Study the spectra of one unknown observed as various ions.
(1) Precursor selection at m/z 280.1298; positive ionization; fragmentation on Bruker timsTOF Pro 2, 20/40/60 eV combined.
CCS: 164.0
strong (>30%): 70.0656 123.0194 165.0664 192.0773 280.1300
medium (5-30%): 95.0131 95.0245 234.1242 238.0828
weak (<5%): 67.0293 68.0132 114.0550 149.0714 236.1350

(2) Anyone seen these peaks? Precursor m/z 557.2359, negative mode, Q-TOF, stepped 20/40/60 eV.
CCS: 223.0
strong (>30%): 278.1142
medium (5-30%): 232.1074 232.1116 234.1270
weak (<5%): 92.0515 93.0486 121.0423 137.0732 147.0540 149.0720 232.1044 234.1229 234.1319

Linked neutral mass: 279.1225 from 280.1298 as [M+H]+; 279.1216 from 557.2359 as [2M-H]-
FORMULA	C13H17N3O4
FRAGMENTS	from the [M+H]+ precursor, 234.1242 C12H16N3O2+, 192.0773 C9H10N3O2+, 165.0664 C8H9N2O2+, 123.0194 C5H3N2O2+, 70.0656 C4H8N+
SMILES	C1CCC(C(=O)O)N1C(=O)c1ccc(=O)n(CCC)n1
NAME	1-(6-oxo-1-propyl-1,6-dihydropyridazine-3-carbonyl)pyrrolidine-2-carboxylic acid
